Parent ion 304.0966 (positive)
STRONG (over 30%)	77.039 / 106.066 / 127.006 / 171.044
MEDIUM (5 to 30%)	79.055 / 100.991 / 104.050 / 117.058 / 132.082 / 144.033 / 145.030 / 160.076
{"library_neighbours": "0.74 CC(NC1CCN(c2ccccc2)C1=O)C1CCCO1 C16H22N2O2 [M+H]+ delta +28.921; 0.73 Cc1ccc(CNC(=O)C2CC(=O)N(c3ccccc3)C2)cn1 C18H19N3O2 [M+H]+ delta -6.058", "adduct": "[M+H]+", "formula": "C14H14ClN5O", "smiles": "Nc1ncnc(NC2CCN(c3ccccc3)C2=O)c1Cl", "instrument": "Bruker timsTOF Pro 2", "collision_energy": "60 eV", "ccs": "170.1"}
